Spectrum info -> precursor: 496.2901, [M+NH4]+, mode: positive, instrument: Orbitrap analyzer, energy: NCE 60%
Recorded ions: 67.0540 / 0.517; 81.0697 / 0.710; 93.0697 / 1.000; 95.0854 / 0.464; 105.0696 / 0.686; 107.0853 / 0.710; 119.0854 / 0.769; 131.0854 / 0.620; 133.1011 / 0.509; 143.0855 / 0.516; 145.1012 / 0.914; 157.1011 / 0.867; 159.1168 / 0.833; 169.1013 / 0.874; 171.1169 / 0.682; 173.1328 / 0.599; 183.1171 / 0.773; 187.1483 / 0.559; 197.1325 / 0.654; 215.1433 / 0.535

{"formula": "C26H38O8", "smiles": "CC(=O)OC1C(OC(=O)C(C)C)C2(C)OC3(CCC2(C)C2CCCC4(CO4)C12C)COC(=O)C3"}
